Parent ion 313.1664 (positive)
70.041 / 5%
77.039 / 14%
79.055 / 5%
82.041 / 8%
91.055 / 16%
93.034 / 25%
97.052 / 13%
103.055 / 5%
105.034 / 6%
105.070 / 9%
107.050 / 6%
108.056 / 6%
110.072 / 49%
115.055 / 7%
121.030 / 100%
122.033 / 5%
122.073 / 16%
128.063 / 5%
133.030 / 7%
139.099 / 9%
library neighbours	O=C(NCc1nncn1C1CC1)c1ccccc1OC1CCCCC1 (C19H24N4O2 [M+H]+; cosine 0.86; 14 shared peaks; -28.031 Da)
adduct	[M+H]+
formula	C17H20N4O2
fragments	122.073 C6H8N3+, 121.030 C7H5O2+, 110.072 C5H8N3+, 93.034 C6H5O+, 91.055 C7H7+
rdbe	10
smiles	O=C(NCc1nncn1C1CC1)c1ccccc1OCC1CC1
instrument	Bruker timsTOF Pro 2
collision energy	60 eV
ccs	175.3
